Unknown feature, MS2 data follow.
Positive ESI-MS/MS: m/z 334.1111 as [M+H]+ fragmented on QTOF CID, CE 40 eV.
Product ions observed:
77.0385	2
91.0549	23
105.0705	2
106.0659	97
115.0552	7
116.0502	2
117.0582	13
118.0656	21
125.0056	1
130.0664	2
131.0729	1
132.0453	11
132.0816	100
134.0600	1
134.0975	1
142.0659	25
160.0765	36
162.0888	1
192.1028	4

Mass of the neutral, [M+H]+ basis: 334.1111 - 1.0073 = 333.1038 Da
Of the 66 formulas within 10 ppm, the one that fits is C17H19NO4S (+1.0 ppm, RDBE 9).
MS2 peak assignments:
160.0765 C10H10NO+, loss of C7H10O3S
142.0659 C10H8N+, loss of C7H12O4S
132.0816 C9H10N+, loss of C8H10O4S
118.0656 C8H8N+, loss of C9H12O4S
117.0582 C8H7N+, loss of C9H13O4S
106.0659 C7H8N+, loss of C10H12O4S
91.0549 C7H7+, loss of C10H13NO4S; benzyl/tropylium
Putative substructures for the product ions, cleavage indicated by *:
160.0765 *Cc1ccccc1NC(=O)C(*)C
106.0659 *Cc1ccccc1N*
91.0549 *Cc1ccccc1*
Taken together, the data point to COC(C)C(=O)Nc1ccccc1CS(=O)(=O)c1ccccc1 (C17H19NO4S).
